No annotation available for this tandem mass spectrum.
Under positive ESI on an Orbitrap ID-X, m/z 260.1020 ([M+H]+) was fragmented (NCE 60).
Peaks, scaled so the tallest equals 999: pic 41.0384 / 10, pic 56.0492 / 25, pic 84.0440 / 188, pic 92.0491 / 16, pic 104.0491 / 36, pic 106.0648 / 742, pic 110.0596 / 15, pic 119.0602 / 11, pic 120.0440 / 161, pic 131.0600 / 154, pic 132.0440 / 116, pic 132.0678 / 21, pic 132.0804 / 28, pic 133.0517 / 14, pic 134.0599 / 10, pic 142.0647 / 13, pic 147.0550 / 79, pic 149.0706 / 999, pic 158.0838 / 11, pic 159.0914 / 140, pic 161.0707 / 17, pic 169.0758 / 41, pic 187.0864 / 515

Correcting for [M+H]+, the parent compound comes out at 260.1020 - 1.0073 = 259.0947 Da.
Tolerance 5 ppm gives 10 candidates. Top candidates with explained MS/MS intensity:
C7H14N7O2P +0.2 ppm, 100%
C8H14ClN7O -0.4 ppm, 83%
C13H13N3O3 -3.7 ppm, 100%
Fragment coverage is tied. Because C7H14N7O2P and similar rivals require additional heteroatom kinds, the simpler C13H13N3O3 is chosen (-3.7 ppm; RDBE 9).
Proposed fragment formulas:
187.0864 C11H11N2O+, loss of C2H3NO2
159.0914 C10H11N2+, loss of C3H3NO3
149.0706 C8H9N2O+, loss of C5H5NO2
147.0550 C8H7N2O+, loss of C5H7NO2
132.0440 C8H6NO+, loss of C5H8N2O2
131.0600 C8H7N2+, loss of C5H7NO3
120.0440 C7H6NO+, loss of C6H8N2O2
106.0648 C7H8N+, loss of C6H6N2O3
84.0440 C4H6NO+, loss of C9H8N2O2
Fragments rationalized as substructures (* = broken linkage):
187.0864 *CCC(*)N1Cc2ccc(N)cc2C1=O
149.0706 *N1Cc2ccc(N)cc2C1=O
147.0550 *N1Cc2ccc(N)cc2C1=O
120.0440 *C(=O)c1cc(N)ccc1*
What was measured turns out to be Nc1ccc2c(c1)C(=O)N(C1CCC(=O)NC1=O)C2, i.e. C13H13N3O3.
